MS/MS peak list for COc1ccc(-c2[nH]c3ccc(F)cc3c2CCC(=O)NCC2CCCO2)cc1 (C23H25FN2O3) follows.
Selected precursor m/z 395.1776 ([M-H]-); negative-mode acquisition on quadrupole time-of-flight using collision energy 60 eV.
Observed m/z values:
W [up to 5%]	100.076 [C5H10NO-] 114.093 [C6H12NO-] 225.060 [C14H8FNO-]
M [5 to 30%]	124.077 [C7H10NO-] 210.072 [C14H9FN-] 236.051 [C15H7FNO-] 252.082
S [over 30%]	237.059 238.068 [C15H9FNO-]
